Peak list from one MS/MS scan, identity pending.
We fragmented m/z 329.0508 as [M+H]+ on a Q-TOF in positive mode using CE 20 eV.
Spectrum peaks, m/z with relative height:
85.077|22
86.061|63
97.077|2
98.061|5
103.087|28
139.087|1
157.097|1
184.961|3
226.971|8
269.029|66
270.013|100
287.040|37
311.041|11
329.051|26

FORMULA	C13H17BrN2O3
SMILES	c1c(Br)cccc1OCCC(=O)NCCNC(C)=O
NAME	3-(3-bromophenoxy)-N-(2-acetamidoethyl)propanamide
